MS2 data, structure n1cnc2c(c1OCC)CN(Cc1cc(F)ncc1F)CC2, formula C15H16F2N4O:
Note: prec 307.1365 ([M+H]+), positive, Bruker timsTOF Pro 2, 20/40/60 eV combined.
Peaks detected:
  307.1364/0.36 <C15H17F2N4O+>
  279.1050/0.02 <C13H13F2N4O+>
  151.0870/0.84 <C8H11N2O+>
  128.0307/0.04 <C6H4F2N+>
  123.0557/1.00 <C6H7N2O+>
  96.0445/0.16
  95.0606/0.04 <C5H7N2+>
  68.0495/0.07 <C4H6N+>
Ion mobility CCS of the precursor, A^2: 171.1
